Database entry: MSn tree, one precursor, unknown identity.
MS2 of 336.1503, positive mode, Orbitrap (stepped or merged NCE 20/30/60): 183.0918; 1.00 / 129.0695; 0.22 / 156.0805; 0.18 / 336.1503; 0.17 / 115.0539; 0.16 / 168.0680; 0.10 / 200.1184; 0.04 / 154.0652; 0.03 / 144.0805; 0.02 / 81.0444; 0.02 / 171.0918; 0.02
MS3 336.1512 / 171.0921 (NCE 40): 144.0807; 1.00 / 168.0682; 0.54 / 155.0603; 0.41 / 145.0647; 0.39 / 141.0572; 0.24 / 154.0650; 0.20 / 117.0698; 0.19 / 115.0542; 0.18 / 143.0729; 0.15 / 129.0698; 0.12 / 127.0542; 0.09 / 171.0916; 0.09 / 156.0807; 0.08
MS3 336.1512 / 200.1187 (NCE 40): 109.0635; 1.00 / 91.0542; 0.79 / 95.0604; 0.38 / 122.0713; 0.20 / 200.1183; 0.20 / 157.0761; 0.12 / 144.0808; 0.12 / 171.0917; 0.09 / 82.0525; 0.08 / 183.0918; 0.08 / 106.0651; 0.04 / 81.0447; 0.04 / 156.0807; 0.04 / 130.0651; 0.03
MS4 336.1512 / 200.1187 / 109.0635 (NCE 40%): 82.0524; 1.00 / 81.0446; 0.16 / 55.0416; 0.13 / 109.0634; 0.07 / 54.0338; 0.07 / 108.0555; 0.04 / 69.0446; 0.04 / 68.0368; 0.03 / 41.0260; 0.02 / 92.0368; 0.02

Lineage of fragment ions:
C20H19FN3O+, minus C9H8FNO gives C11H11N2+
C20H19FN3O+, minus C8H5FO gives C12H14N3+, minus C7H7 gives C5H7N3+
1. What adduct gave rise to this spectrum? [M+H]+
2. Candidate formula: C20H18FN3O
3. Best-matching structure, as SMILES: O=C(Cc1ccccc1F)N1CCc2[nH]cnc2C1c1ccccc1
4. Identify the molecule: 2-(2-FLUOROPHENYL)-1-{4-PHENYL-1H,4H,5H,6H,7H-IMIDAZO[4,5-C]PYRIDIN-5-YL}ETHAN-1-ONE
